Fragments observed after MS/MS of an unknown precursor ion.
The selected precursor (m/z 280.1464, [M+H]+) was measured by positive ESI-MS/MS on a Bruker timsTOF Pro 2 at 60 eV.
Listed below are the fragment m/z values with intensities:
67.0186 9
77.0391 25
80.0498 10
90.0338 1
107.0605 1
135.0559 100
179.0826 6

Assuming [M+H]+, what neutral mass results? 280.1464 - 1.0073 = 279.1391 Da.
Of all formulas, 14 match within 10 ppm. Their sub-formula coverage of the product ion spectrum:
C16H22ClNO +0.5 ppm, 96%
C14H18FN3O2 +2.9 ppm, 100%
C17H17N3O +7.0 ppm, 96%
Result: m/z 179.0826 explained (C9H11N2O2+, C14H18FN3O2); not explained (C17H17N3O).
Formula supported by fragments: C14H18FN3O2, +2.9 ppm, RDBE 7.
With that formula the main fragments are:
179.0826 C9H11N2O2+, loss of C5H8FN
80.0498 C5H6N+, loss of C9H13FN2O2
Product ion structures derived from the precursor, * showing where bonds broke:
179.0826 *C(=O)c1n[nH]c2c1CC(C)OC2C
80.0498 *C1=CCCN(*)C1
Output: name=rac-1-[(5R,7S)-5,7-dimethyl-1H,4H,5H,7H-pyrano[3,4-c]pyrazole-3-carbonyl]-5-fluoro-1,2,3,6-tetrahydropyridine; formula=C14H18FN3O2; smiles=CC1Cc2c(C(=O)N3CCC=C(F)C3)n[nH]c2C(C)O1
